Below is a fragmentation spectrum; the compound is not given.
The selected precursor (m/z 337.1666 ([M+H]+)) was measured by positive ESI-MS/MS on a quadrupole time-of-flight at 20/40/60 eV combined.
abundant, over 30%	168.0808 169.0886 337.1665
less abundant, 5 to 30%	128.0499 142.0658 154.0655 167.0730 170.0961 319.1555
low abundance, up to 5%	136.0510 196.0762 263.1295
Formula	C19H20N4O2
Smiles	COCCn1ccc(NC(=O)c2cc(C3CC3)nc3ccccc23)n1
